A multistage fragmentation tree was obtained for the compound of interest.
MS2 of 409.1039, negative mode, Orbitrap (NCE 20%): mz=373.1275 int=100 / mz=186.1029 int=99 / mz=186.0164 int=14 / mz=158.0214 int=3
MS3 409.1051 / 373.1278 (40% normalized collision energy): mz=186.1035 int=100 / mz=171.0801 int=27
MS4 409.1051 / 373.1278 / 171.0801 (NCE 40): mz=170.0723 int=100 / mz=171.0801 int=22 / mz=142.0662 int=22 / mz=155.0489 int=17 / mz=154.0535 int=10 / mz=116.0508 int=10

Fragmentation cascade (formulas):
C19H17ClF3N4O-, minus ClH gives C19H16F3N4O-, minus C9H7F3NO gives C10H9N3-
Q: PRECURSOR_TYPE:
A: [M+Cl]-
Q: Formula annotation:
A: C19H17F3N4O
Q: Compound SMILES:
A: Cc1nn(C)c(NC(=O)NCc2cc(F)c(F)c(F)c2)c1-c1ccccc1
